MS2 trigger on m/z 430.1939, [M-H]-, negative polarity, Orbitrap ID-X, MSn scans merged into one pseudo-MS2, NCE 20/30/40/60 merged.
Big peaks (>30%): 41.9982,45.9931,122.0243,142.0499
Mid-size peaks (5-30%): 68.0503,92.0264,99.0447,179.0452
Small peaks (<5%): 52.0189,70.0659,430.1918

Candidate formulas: C23H27F2N3O3 (-2.0 ppm), C16H27F2N9OS (-3.6 ppm), C18H25N9O4 (-4.1 ppm); 65 CHNOPSFCl formulas within 5 ppm
What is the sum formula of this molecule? C23H27F2N3O3
Translate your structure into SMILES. CC(C)C(NC(=O)N1CCN(C(c2ccc(F)cc2)c2ccc(F)cc2)CC1)C(=O)O
